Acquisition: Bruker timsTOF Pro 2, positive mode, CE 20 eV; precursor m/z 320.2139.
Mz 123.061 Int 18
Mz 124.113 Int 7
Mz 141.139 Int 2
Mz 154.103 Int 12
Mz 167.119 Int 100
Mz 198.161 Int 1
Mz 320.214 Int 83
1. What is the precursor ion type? [M+H]+
2. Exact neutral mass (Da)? 319.2060
3. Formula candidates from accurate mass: C18H26FN3O (+2.0 ppm), C18H29N3S (-5.0 ppm), C11H23F2N9 (+6.8 ppm); 13 CHNOPSFCl formulas within 10 ppm
4. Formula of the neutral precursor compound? C18H26FN3O
5. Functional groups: tertiary amine; urea; benzene ring; piperidine; aryl fluoride
6. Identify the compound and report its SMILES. C=CCN1CCC(NC(=O)N(C)C(C)c2ccccc2F)CC1
